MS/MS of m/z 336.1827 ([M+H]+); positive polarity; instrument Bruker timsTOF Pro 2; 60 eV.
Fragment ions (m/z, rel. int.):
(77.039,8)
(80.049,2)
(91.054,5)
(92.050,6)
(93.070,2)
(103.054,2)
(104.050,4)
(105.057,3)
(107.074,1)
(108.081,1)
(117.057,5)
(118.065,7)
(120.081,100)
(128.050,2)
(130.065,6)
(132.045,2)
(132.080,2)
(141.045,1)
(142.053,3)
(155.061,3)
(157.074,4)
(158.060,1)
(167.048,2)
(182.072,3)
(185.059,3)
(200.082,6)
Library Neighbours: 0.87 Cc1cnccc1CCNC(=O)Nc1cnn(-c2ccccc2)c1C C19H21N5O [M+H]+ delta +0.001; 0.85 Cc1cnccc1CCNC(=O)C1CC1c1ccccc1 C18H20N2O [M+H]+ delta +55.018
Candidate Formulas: C19H21N5O (+2.4 ppm), C11H22F5N5O (+2.9 ppm), C11H25N7O3S (+4.4 ppm), C12H26N5O4P (+9.5 ppm); 26 CHNOPSFCl formulas within 10 ppm
Formula: C19H21N5O
Diagnostic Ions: 77.039 = phenyl
Smiles: Cc1cnccc1CCNC(=O)Nc1nn(C)cc1-c1ccccc1
